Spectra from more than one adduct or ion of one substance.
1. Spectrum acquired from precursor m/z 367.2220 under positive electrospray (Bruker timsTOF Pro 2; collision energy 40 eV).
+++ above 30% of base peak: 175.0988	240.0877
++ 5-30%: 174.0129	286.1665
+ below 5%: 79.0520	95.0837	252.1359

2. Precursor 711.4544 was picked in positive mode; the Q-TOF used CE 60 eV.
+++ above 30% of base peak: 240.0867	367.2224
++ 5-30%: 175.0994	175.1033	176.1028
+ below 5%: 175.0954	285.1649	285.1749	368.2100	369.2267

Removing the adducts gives 344.2328 from 367.2220 as [M+Na]+, 344.2326 from 711.4544 as [2M+Na]+.
Give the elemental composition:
C18H28N6O
Annotate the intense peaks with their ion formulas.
from the [2M+Na]+ precursor, 367.2224 C18H28N6NaO+; 240.0867 C10H11N5NaO+; 176.1028 C9H15NNaO+; 175.0994 C9H11N4+; 175.0954 C7H12N4Na+
Resolved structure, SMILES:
CC1(C)C(C)(C)C1(C)NC(=O)NC(c1nccn1C)c1nccn1C
